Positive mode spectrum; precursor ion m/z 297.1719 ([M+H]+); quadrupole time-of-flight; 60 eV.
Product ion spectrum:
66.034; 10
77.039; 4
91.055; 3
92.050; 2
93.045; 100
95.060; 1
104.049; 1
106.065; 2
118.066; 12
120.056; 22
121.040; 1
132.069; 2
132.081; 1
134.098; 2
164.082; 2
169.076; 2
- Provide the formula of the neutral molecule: C17H20N4O
- SMILES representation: CC1CN(c2ccccc2)CCN1C(=O)c1cc(N)ccn1
